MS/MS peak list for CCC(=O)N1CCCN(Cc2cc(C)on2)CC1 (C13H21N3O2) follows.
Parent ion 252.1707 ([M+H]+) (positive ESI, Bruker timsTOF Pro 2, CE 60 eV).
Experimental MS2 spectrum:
big peaks: 126.092 [C7H12NO+]
mid-size peaks: 70.066 [C4H8N+],82.065 [C5H8N+],83.050 [C5H7O+],84.082 [C5H10N+],98.061 [C5H8NO+],98.084 [C5H10N2+],113.107 [C6H13N2+]
small peaks: 83.061 [C4H7N2+],85.076 [C4H9N2+],94.065 [C6H8N+],95.061 [C5H7N2+],96.044 [C5H6NO+],97.076 [C5H9N2+],111.068 [C6H9NO+],114.092 [C6H12NO+]
Ion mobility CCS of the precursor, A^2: 156.4
